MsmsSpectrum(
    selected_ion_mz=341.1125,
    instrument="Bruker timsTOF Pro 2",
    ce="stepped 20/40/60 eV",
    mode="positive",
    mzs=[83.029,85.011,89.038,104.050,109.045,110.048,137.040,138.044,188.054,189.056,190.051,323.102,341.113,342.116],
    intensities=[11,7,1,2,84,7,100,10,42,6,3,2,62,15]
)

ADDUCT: [M+H]+
NEUTRAL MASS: 340.1046
FRAGMENTS: 137.040 C8H6FO+; 109.045 C7H6F+
DIAGNOSTIC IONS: 109.045 = fluorobenzyl
FORMULA: C19H17FN2OS
NAME: 3-fluoro-2-methyl-N-[2-(2-phenyl-1,3-thiazol-4-yl)ethyl]benzamide
SMILES: Cc1c(F)cccc1C(=O)NCCc1csc(-c2ccccc2)n1
